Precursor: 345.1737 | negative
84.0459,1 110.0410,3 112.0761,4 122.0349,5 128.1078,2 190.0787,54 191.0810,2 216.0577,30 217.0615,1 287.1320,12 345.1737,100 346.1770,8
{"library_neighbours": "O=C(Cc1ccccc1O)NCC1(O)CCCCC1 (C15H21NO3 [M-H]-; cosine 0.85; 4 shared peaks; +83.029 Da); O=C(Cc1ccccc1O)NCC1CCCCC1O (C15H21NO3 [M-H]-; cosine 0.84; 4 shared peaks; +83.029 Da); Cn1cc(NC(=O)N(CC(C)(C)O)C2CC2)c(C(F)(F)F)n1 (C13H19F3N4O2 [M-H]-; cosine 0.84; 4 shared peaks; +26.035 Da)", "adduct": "[M-H]-", "formula": "C18H23FN4O2", "fragments": "287.1320 C15H16FN4O-; 216.0577 C11H7FN3O-; 190.0787 C10H9FN3-; 122.0349 C5H4N3O-; 112.0761 C6H10NO-", "rdbe": "9", "groups": "alcohol; urea; benzene ring; pyrrolidine; pyrazole; aryl fluoride", "smiles": "Cc1cc(NC(=O)N2CCCC2C(C)(C)O)nn1-c1cccc(F)c1", "instrument": "Bruker timsTOF Pro 2", "collision_energy": "20/40/60 eV combined", "ccs": "192.2"}
